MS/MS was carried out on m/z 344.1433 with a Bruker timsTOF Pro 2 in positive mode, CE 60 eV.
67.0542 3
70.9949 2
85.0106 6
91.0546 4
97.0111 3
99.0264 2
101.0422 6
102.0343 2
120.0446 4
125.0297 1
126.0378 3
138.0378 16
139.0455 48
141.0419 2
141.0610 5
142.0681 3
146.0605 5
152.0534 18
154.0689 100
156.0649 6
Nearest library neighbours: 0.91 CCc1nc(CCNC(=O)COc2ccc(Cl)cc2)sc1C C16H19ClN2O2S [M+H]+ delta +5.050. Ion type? [M+H]+. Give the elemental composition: C18H21N3O2S. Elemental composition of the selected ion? C18H22N3O2S+. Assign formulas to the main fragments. 154.0689 C8H12NS+; 152.0534 C8H10NS+; 146.0605 C9H8NO+; 141.0610 C7H11NS+; 139.0455 C7H9NS+; 138.0378 C7H8NS+; 120.0446 C7H6NO+; 91.0546 C7H7+. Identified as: 2-(2-cyanophenoxy)-N-[2-(4-ethyl-5-methyl-1,3-thiazol-2-yl)ethyl]propanamide. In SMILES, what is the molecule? CCc1nc(CCNC(=O)C(C)Oc2ccccc2C#N)sc1C.
